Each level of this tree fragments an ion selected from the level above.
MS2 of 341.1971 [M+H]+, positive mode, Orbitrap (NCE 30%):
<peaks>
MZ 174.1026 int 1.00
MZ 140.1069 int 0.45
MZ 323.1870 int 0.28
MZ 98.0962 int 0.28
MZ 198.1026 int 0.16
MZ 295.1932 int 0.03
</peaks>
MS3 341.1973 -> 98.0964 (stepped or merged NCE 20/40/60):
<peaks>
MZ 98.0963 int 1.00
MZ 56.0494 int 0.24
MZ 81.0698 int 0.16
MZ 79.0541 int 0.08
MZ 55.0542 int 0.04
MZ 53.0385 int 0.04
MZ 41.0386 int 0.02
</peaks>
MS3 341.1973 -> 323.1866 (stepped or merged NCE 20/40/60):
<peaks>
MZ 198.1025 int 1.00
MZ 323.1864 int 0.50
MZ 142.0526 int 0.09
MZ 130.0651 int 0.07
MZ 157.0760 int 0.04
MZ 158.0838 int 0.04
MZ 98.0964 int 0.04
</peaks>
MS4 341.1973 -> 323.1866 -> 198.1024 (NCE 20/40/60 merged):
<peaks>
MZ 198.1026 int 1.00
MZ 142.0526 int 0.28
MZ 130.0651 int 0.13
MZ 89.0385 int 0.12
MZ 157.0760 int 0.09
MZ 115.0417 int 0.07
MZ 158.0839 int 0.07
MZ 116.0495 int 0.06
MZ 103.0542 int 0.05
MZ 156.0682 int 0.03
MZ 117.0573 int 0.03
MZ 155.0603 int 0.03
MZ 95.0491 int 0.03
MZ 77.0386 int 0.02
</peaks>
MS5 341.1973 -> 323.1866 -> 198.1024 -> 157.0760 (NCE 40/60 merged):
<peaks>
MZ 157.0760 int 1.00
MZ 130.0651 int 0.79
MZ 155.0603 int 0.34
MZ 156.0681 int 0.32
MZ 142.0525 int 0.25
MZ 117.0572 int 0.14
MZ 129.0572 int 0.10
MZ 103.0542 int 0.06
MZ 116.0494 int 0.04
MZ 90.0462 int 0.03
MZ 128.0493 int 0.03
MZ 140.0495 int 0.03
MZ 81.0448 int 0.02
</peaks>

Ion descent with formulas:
C19H25N4O2+ -(C13H13N3O2)-> C6H12N+
C19H25N4O2+ -(H2O)-> C19H23N4O+ -(C7H11NO)-> C12H12N3+ -(C2H3N)-> C10H9N2+
FORMULA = C19H24N4O2
SMILES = CC(=O)NC1(C(=O)Nc2cc(C)n(-c3ccccc3)n2)CCCCC1
